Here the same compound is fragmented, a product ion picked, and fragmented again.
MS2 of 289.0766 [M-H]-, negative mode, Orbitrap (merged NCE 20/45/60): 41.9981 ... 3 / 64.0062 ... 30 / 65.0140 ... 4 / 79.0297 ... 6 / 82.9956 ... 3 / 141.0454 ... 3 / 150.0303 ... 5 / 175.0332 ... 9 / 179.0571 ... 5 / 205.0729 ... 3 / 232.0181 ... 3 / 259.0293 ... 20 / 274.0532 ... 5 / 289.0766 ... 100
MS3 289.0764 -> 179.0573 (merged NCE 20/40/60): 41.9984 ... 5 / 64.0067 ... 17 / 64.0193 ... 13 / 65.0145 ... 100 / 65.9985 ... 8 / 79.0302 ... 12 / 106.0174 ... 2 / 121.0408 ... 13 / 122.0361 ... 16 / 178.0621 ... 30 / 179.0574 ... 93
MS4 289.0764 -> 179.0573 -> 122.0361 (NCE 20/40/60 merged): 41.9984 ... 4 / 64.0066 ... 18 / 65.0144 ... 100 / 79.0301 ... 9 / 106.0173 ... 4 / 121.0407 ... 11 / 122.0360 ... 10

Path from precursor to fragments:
C13H13N4O2S- -(C6H6S)-> C7H7N4O2- -(C2H3NO)-> C5H4N3O-
Formula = C13H14N4O2S
Smiles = CC(Nc1c(C#N)c(=O)n(C)c(=O)n1C)c1ccsc1
